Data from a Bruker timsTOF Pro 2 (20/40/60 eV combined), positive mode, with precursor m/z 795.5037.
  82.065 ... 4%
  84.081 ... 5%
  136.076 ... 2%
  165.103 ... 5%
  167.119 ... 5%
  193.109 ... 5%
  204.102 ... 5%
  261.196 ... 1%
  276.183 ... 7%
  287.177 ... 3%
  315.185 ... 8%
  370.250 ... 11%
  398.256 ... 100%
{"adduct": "[2M+H]+", "neutral_mass": "397.2478", "formula": "C22H31N5O2", "precursor_ion": "C44H63N10O4+", "fragments": "398.256 C22H32N5O2+, 276.183 C14H22N5O+, 204.102 C12H14NO2+, 193.109 C9H13N4O+, 84.081 C5H10N+", "smiles": "Cc1cccc(C)c1OC1CCN(C(=O)c2nnn(C3CCNCC3)c2C)CC1"}
